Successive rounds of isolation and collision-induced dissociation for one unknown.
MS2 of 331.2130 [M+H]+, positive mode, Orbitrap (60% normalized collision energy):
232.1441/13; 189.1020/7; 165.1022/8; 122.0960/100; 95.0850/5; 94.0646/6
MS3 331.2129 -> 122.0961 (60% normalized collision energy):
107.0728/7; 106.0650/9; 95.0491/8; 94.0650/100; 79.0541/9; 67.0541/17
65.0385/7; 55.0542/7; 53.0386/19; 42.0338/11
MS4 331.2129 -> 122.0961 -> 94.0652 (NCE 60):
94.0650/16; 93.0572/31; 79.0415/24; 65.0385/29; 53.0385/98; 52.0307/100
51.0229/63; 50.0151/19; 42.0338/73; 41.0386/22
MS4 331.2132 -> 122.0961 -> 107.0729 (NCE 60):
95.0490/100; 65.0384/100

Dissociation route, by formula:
C18H27N4O2+ -(C10H15N3O2)-> C8H12N+ -(C2H4)-> C6H8N+
C18H27N4O2+ -(C10H15N3O2)-> C8H12N+ -(CH3)-> C7H9N+
{"formula": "C18H26N4O2", "smiles": "O=C(CN1CC2CCCC2(c2nnc(C3CC3)o2)C1)NCC1CC1"}
